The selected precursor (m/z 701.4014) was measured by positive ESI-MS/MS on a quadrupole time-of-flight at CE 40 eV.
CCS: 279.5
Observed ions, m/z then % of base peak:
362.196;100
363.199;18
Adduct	[2M+Na]+
Neutral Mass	339.2059
Formula	C19H25N5O
